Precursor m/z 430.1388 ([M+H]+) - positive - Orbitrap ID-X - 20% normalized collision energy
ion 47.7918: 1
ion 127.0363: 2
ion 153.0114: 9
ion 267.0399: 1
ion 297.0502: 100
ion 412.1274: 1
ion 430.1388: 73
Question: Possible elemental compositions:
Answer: C19H25ClF5NS (-0.3 ppm), C22H21F2N3O2S (-1.7 ppm), C11H26F2N3O10P (-2.0 ppm), C14H29Cl2F3N3O2P (-2.6 ppm), C20H20F5N3S (+4.0 ppm); 108 CHNOPSFCl formulas within 5 ppm
Question: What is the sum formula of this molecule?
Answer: C22H21F2N3O2S
Question: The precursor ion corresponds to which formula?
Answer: C22H22F2N3O2S+
Question: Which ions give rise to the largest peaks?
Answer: 297.0502 C13H11F2N2O2S+, 153.0114 C6H5N2OS+
Question: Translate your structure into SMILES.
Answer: O=C(CSc1ncc(CO)n1Cc1c(F)cccc1F)N1CCCc2ccccc21
